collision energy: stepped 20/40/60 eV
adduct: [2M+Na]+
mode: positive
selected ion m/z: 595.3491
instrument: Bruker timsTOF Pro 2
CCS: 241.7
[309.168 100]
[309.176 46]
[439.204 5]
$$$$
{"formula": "C16H22N4O", "fragments": "309.168 C16H22N4NaO+"}
